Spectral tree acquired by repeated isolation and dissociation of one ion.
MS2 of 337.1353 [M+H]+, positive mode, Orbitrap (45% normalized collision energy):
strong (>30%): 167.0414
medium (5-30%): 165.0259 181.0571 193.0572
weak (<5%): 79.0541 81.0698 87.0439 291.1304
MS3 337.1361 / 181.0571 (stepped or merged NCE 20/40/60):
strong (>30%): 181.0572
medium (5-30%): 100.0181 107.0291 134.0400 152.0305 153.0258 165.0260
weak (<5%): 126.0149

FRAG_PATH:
C17H19F2N2O3+, minus C8H12O3 gives C9H7F2N2+
Which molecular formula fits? C17H18F2N2O3. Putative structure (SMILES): N#Cc1cc(F)c(N2CCC(C3CCC(C(=O)O)O3)CC2)c(F)c1. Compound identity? (2R,5S)-5-[1-(4-cyano-2,6-difluorophenyl)piperidin-4-yl]oxolane-2-carboxylic acid.
